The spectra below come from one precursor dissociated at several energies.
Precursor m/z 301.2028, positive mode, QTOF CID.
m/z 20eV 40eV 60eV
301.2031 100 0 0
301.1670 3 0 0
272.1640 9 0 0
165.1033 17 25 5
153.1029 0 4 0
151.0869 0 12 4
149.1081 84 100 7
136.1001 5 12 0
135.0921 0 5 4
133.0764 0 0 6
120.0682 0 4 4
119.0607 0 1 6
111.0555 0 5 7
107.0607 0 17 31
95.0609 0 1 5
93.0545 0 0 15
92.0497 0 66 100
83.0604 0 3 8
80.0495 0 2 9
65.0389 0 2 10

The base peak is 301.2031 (C17H25N4O+) when the collision energy is low and 92.0497 (C6H6N+) when it is high.
Adduct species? [M+H]+. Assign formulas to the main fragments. 165.1033 C9H13N2O+, 151.0869 C8H11N2O+, 149.1081 C9H13N2+, 136.1001 C8H12N2+, 107.0607 C6H7N2+, 92.0497 C6H6N+, 65.0389 C5H5+. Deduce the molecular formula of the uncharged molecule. C17H24N4O. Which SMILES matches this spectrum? CCN(Cc1ccncc1)CC1CCOC1c1nccn1C.
